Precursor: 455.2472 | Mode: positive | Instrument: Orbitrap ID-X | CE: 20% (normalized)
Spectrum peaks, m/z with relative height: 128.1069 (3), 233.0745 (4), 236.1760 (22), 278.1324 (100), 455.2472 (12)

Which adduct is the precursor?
[M+H]+
Monoisotopic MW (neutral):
454.2402
Molecular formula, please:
C25H34N4O2S
Main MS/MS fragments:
278.1324 C14H20N3OS+; 236.1760 C13H22N3O+; 233.0745 C12H13N2OS+
DBE:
11
Any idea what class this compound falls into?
N-phenylthioureas
Record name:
Tenovin-6
SMILES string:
c1(NC(=S)NC(=O)c2ccc(C(C)(C)C)cc2)ccc(NC(=O)CCCCN(C)C)cc1
